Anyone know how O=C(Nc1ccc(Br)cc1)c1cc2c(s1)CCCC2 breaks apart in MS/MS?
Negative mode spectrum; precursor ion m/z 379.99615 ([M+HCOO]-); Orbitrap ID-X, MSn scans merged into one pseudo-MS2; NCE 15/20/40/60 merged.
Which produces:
strong (>30%): 137.04292 333.99050
medium (5-30%): 56.98035 78.91866 80.98046 109.01190 135.02734 195.94001
